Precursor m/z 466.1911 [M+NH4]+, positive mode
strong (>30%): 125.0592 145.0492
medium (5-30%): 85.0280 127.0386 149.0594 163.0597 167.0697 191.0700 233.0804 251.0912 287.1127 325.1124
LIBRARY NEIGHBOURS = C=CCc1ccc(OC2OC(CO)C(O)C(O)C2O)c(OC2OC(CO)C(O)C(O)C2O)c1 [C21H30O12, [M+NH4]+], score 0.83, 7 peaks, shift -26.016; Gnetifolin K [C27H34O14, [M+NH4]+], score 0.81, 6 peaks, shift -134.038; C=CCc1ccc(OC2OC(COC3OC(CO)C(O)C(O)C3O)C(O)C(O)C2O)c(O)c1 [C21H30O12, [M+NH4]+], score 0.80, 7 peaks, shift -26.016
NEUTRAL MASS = 448.1581
FORMULA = C19H28O12
CLASS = Organic oxygen compounds > Organooxygen compounds
GROUPS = phenol; alcohol; glycoside; benzene ring
SMILES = Cc1cc(O)cc(OC2OC(COC3OC(CO)C(O)C(O)C3O)C(O)C(O)C2O)c1
NAME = Orcinol gentiobioside
REPORTED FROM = Curculigo orchioides, Curculigo breviscapa
INSTRUMENT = Orbitrap ID-X
COLLISION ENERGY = NCE 15%
